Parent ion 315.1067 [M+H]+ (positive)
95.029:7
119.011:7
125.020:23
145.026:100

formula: C13H13F3N4O2
smiles: Cc1noc(CNC(=O)N(C)Cc2cc(F)c(F)c(F)c2)n1
instrument: Bruker timsTOF Pro 2
collision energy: 60 eV
ccs: 168.2
